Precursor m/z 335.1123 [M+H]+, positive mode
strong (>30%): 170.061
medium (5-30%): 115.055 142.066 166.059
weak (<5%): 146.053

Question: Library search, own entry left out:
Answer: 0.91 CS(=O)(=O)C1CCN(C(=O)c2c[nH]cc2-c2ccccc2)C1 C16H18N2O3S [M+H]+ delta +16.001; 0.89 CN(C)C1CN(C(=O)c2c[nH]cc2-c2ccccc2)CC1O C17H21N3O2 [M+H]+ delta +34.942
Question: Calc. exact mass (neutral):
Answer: 334.1041
Question: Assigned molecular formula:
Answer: C16H13F3N4O
Question: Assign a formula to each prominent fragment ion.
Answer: 170.061 C11H8NO+, 166.059 C5H7F3N3+, 146.053 C5H6F2N3+, 142.066 C10H8N+
Question: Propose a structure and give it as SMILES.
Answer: Cc1c(C(F)(F)F)n[nH]c1NC(=O)Cc1cnc2ccccc2c1
Question: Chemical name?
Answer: N-[4-methyl-3-(trifluoromethyl)-1H-pyrazol-5-yl]-2-(quinolin-3-yl)acetamide
Question: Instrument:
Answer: Bruker timsTOF Pro 2
Question: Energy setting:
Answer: 40 eV
Question: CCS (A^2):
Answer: 180.1
